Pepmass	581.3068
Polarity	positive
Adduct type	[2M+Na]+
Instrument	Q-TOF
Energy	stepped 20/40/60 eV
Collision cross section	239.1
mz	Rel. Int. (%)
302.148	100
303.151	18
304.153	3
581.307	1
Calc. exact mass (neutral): 279.1583
From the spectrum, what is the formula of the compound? C14H21N3O3
MS2 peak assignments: 302.148 C14H21N3NaO3+
